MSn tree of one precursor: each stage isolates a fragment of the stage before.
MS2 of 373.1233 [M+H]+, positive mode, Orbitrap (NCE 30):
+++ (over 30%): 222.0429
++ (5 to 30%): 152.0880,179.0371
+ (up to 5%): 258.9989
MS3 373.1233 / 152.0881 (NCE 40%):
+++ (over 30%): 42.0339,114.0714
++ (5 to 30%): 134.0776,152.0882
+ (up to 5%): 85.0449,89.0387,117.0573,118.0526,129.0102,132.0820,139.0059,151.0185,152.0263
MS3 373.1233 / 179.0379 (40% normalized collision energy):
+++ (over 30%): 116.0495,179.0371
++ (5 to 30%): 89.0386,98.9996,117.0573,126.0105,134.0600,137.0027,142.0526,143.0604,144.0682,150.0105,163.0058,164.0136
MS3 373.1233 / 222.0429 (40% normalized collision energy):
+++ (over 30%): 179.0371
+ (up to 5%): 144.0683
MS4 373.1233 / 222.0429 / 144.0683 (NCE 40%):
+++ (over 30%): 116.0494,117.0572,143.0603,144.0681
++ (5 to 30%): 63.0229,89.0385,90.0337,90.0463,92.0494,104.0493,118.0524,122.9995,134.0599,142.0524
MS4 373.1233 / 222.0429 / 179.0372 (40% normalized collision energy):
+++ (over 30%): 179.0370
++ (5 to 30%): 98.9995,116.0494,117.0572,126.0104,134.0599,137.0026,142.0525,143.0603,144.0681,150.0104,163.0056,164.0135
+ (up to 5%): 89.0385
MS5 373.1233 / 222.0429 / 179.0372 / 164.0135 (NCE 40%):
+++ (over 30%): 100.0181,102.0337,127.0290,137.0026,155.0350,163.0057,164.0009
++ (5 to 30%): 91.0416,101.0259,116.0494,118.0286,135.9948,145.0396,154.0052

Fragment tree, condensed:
C16H20ClF2N4O2+, minus C10H8ClN3O gives C6H12F2NO+
C16H20ClF2N4O2+, minus C6H11F2NO gives C10H9ClN3O+, minus CHClNO gives C9H8N2+
C16H20ClF2N4O2+, minus C6H11F2NO gives C10H9ClN3O+, minus CHNO gives C9H8ClN2+, minus CH3 gives C8H5ClN2+
- Formula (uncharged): C16H19ClF2N4O2
- What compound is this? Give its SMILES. Cn1c(CNC(=O)N2CCC(F)(F)C(CO)C2)nc2cccc(Cl)c21
